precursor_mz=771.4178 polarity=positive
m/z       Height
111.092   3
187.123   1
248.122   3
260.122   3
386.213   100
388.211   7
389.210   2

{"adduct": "[2M+H]+", "formula": "C19H27N7S", "groups": "thioether; benzene ring", "smiles": "CCCCn1nnnc1CSc1nnc(-c2ccc(C(C)(C)C)cc2)n1C", "instrument": "Bruker timsTOF Pro 2", "collision_energy": "40 eV", "ccs": "285.4"}
